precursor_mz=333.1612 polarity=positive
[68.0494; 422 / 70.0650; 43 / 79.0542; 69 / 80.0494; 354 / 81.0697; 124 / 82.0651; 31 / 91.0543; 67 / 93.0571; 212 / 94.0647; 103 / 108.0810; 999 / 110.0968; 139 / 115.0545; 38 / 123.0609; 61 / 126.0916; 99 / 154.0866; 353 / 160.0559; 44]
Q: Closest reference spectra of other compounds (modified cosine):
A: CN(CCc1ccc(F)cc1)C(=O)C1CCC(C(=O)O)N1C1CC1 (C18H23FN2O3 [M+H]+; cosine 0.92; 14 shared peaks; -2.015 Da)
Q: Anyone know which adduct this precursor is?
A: [M+H]+
Q: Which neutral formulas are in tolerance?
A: C18H21FN2O3 (+0.9 ppm), C13H21F5N2O2 (+4.8 ppm), C13H24N4O4S (+6.3 ppm), C14H27ClF2O4 (-8.0 ppm); 51 CHNOPSFCl formulas within 10 ppm
Q: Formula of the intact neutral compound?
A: C18H21FN2O3
Q: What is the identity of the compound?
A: 1-cyclopropyl-5-(7-fluoro-1,2,3,4-tetrahydroisoquinoline-2-carbonyl)pyrrolidine-2-carboxylic acid
Q: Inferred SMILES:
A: c12ccc(F)cc1CN(C(=O)C1CCC(C(=O)O)N1C1CC1)CC2
Q: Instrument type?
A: Bruker timsTOF Pro 2
Q: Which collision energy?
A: 60 eV
Q: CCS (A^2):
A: 177.8
